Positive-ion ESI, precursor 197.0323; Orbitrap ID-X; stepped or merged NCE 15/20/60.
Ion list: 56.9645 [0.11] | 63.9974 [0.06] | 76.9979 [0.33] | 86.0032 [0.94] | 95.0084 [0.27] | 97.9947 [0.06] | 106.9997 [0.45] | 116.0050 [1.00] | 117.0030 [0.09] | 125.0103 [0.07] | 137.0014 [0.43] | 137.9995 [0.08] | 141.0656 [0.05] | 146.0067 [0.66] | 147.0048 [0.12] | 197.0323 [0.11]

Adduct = [M+Na]+
Formula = C9H6N2O2
Smiles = O=C(O)c1ccc2cccnc2n1
